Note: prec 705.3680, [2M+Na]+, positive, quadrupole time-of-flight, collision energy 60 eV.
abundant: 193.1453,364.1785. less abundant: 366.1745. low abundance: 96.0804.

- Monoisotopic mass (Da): 341.1885
- Any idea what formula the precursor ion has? C30H54N10NaO4S2+
- Which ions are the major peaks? 193.1453 C10H17N4+, 96.0804 C6H10N+
- Label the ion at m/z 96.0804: C6H10N+
- Best-fit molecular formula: C15H27N5O2S
- Unsaturation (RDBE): 5
- Notes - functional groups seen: tertiary amine; sulfonamide; piperidine
- Annotated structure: CCn1ncnc1CN1CCCC(S(=O)(=O)NC2CCCC2)C1
- What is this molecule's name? N-cyclopentyl-1-[(1-ethyl-1H-1,2,4-triazol-5-yl)methyl]piperidine-3-sulfonamide
